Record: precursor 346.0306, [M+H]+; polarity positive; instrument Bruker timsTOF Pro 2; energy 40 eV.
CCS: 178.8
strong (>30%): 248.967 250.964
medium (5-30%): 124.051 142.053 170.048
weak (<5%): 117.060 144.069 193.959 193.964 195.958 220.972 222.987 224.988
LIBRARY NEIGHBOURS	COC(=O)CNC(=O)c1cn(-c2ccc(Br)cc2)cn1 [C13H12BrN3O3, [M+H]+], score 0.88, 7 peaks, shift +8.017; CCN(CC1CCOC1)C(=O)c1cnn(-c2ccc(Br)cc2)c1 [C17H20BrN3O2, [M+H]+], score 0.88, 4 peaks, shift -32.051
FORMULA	C14H12BrN5O
SMILES	Cn1nccc1NC(=O)c1cn(-c2ccc(Br)cc2)cn1
